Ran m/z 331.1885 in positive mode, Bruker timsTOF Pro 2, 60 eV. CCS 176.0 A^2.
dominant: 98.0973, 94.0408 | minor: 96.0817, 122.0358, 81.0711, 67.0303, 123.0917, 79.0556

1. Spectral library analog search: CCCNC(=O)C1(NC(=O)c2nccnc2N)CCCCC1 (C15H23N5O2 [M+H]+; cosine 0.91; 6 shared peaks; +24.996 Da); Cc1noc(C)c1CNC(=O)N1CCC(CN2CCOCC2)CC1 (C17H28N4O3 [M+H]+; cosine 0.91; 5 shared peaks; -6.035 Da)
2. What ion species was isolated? [M+H]+
3. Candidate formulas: C16H22N6O2 (+2.4 ppm), C14H27N4O3P (-2.6 ppm), C11H22F4N6O (+6.4 ppm), C9H27FN8S2 (+8.5 ppm), C15H29F3O2S (-8.5 ppm); 38 CHNOPSFCl formulas within 10 ppm
4. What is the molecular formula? C16H22N6O2
5. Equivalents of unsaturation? 9
6. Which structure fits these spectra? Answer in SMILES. CC(C)c1nc(C2CCCCCN2C(=O)c2nccnc2N)no1
